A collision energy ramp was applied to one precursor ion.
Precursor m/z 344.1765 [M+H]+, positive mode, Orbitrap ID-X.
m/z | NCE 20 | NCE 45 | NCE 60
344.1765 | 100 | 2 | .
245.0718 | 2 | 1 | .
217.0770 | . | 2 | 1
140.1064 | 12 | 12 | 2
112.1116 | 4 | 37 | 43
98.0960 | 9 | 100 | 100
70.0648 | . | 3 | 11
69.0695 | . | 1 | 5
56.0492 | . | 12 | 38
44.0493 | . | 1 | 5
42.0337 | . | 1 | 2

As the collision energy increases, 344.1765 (C19H23FN3O2+) gives way to 98.0960 (C6H12N+) as the dominant ion.
Which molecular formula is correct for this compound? C19H22FN3O2
Top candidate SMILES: Cc1cc(OCC(=O)N2CCC(C)CC2)nc(-c2ccc(F)cc2)n1
Proper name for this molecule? 2-{[2-(4-FLUOROPHENYL)-6-METHYLPYRIMIDIN-4-YL]OXY}-1-(4-METHYLPIPERIDIN-1-YL)ETHAN-1-ONE
